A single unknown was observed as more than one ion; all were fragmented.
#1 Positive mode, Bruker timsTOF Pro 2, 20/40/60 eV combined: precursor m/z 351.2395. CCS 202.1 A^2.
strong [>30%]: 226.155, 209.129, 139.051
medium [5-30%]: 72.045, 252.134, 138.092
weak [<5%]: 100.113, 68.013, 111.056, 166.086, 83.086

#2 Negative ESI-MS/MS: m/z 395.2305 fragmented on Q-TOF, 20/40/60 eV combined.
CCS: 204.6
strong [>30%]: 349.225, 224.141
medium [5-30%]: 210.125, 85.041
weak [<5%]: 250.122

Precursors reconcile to 350.2322 from 351.2395 as [M+H]+; 350.2323 from 395.2305 as [M+HCOO]-.
formula: C18H30N4O3
fragments: from the [M+H]+ precursor, 252.134 C12H18N3O3+, 226.155 C11H20N3O2+, 209.129 C11H17N2O2+, 139.051 C6H7N2O2+, 72.045 C3H6NO+
smiles: CCC(CC)c1cc(C(=O)NCCNC(=O)NC2CCCCC2)on1
